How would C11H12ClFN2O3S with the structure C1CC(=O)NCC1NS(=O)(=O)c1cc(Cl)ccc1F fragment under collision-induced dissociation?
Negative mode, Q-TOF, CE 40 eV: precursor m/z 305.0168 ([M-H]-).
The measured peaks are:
peakList = {77.965: 25, 111.000: 3, 111.056: 8, 113.072: 6, 123.996: 5, 128.991: 17, 144.002: 26, 151.981: 6, 174.962: 5, 187.958: 60, 189.974: 3, 207.964: 100}
